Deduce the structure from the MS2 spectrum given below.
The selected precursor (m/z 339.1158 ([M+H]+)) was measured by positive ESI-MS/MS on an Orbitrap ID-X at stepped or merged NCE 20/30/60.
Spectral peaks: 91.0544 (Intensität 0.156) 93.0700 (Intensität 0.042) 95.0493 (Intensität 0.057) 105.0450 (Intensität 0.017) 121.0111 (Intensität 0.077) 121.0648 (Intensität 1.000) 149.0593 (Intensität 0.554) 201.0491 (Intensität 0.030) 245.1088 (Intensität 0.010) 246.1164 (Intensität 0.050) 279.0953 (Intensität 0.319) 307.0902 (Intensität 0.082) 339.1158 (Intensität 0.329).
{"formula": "C19H18N2O2S", "smiles": "S(c1nc2c(cc1C#N)CCCC2)C(C(=O)OC)c1ccccc1", "name": "methyl [(3-cyano-5,6,7,8-tetrahydro-2-quinolinyl)sulfanyl](phenyl)acetate"}
